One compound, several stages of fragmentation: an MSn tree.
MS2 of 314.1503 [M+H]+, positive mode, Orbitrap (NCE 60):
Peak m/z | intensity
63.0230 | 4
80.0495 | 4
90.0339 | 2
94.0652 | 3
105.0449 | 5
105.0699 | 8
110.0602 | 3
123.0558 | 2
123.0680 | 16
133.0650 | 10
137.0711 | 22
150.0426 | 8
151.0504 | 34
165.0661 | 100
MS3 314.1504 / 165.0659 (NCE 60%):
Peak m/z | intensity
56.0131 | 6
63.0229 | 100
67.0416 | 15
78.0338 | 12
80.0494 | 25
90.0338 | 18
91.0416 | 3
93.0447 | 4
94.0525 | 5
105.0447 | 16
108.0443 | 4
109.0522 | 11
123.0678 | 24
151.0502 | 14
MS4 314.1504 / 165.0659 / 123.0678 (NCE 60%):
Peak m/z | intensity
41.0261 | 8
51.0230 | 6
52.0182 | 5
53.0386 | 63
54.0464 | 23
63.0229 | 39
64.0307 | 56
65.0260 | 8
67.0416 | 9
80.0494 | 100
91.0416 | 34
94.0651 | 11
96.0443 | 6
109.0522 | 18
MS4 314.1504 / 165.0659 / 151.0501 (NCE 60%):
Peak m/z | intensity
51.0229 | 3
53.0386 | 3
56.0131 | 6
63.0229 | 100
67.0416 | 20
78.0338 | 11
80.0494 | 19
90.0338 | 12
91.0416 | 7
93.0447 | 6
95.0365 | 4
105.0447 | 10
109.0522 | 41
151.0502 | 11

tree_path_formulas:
C17H20N3O3+, minus C9H11NO gives C8H9N2O2+, minus CNO gives C7H9NO+
C17H20N3O3+, minus C9H11NO gives C8H9N2O2+, minus CH2 gives C7H7N2O2+
{"formula": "C17H19N3O3", "smiles": "c1(CNC(=O)NC2c3ccccc3CC2O)ccnc(OC)c1"}
